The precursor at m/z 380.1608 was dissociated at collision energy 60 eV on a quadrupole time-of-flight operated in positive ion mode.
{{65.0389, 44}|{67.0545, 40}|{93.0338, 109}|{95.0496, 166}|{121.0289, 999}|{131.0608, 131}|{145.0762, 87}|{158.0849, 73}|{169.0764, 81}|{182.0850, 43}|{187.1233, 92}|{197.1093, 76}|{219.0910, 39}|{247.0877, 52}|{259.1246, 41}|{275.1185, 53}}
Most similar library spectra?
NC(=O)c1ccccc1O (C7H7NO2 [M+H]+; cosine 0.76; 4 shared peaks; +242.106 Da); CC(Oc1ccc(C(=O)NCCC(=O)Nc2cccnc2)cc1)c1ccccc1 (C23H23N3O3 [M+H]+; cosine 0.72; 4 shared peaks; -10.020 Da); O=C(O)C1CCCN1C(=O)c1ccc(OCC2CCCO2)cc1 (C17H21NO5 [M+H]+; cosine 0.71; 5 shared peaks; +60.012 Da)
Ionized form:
[M+H]+
Which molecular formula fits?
C21H21N3O4
What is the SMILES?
c1ccc(C(N)=O)c(OCC(=O)N2c3ccccc3NC(=O)C23CCCC3)c1
